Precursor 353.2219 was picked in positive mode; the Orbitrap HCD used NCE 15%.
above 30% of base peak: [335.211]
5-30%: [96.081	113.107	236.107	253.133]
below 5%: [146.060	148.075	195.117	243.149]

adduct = [M+H]+
precursor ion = C22H29N2O2+
fragments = 335.211 C22H27N2O+, 253.133 C16H17N2O+, 243.149 C15H19N2O+, 236.107 C16H14NO+, 146.060 C9H8NO+, 113.107 C6H13N2+, 96.081 C6H10N+
neutral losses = H2O (water) to 335.211
formula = C22H28N2O2
smiles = O=C(NNC1CCCCC1)C(O)(c1ccc(C)cc1)c1ccc(C)cc1
